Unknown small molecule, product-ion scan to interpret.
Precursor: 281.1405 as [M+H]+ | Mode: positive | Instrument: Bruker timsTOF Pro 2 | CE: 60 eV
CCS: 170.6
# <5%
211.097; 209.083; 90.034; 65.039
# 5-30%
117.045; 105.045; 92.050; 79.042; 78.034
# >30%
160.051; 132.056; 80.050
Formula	C16H16N4O
Smiles	CCCn1c(NC(=O)c2ccncc2)nc2ccccc21
